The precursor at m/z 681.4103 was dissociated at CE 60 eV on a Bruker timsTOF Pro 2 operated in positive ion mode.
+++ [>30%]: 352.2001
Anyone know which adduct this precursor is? [2M+Na]+. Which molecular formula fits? C19H27N3O2. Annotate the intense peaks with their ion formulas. 352.2001 C19H27N3NaO2+.
